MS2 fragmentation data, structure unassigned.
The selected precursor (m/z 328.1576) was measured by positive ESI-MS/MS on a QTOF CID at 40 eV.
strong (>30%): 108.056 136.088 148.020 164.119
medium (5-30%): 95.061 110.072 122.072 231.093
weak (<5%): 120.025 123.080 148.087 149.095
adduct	[M+H]+
formula	C17H18FN5O
smiles	Cn1cc(N2CCCC(NC(=O)c3ccc(F)c(C#N)c3)C2)cn1
name	3-cyano-4-fluoro-N-[1-(1-methyl-1H-pyrazol-4-yl)piperidin-3-yl]benzamide
